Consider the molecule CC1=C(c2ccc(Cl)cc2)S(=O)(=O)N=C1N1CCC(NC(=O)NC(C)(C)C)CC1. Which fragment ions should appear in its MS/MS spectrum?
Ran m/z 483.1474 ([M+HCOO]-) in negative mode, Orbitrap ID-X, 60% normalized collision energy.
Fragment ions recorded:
    44.9976 100
    338.0736 63
    254.9996 24
    268.0073 15
    176.0265 8
    115.0872 6
    41.9980 5
    204.0452 5
    239.9885 4
    103.9679 4
    219.0691 3
    205.0536 3
    141.1026 3
    63.9619 2
    193.0528 2
